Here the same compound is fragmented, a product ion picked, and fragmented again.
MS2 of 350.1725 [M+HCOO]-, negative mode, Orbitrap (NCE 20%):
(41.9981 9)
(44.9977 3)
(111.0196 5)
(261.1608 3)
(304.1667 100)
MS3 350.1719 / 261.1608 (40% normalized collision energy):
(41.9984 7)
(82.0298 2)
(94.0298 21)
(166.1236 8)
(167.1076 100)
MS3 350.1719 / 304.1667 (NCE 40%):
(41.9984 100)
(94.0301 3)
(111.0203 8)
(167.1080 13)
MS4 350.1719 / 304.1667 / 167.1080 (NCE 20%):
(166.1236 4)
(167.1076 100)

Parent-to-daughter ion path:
C17H24N3O5-, minus CH2O2 gives C16H22N3O3-
Formula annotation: C16H23N3O3
Enter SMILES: O=C(NCCn1ccc(=O)[nH]c1=O)C1CC1C1CCCCC1
